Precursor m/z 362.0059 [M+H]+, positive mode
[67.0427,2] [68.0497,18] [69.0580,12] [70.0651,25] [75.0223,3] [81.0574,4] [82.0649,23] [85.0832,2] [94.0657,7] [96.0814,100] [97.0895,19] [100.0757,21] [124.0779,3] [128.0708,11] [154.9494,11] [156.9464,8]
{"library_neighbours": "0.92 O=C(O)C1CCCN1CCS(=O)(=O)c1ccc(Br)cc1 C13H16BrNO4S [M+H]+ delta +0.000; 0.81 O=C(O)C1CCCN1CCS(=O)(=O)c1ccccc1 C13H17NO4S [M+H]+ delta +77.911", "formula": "C13H16BrNO4S", "fragments": "128.0708 C6H10NO2+; 100.0757 C5H10NO+; 97.0895 C6H11N+; 96.0814 C6H10N+; 82.0649 C5H8N+; 70.0651 C4H8N+; 69.0580 C4H7N+; 68.0497 C4H6N+", "diagnostic_ions": "70.0651 = pyrrolinium (proline/pyrrolidine immonium)", "rdbe": "6", "groups": "carboxylic acid, sulfone, tertiary amine, benzene ring, pyrrolidine, aryl bromide", "smiles": "O=C(O)C1CCCN1CCS(=O)(=O)c1cccc(Br)c1", "instrument": "Bruker timsTOF Pro 2", "collision_energy": "60 eV", "ccs": "171.9"}
